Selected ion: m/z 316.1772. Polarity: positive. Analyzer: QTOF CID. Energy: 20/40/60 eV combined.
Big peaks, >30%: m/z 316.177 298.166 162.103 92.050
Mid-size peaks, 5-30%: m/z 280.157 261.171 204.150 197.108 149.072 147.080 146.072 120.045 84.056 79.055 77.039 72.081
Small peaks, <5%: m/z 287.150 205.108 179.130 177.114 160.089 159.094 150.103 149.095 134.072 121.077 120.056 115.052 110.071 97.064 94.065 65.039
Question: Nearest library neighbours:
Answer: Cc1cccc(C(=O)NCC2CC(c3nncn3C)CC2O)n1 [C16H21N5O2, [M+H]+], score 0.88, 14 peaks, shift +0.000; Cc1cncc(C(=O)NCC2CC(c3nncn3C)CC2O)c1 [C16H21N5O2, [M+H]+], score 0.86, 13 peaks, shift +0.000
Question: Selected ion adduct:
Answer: [M+H]+
Question: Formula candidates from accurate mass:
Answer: C16H21N5O2 (+1.3 ppm), C11H24F3N5S (-1.7 ppm), C10H27Cl2N7 (-1.8 ppm), C9H26N5O5P (+8.8 ppm); 24 CHNOPSFCl formulas within 10 ppm
Question: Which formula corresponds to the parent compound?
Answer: C16H21N5O2
Question: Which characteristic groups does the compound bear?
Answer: amide; alcohol; pyridine
Question: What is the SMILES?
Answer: Cc1cccnc1C(=O)NCC1CC(c2nncn2C)CC1O
